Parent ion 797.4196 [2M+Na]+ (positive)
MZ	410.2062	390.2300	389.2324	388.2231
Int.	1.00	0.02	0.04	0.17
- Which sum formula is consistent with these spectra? C21H29N3O4
- Annotate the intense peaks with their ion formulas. 410.2062 C21H29N3NaO4+
- Instrument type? Bruker timsTOF Pro 2
- CE: 40 eV
- Collision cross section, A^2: 272.9
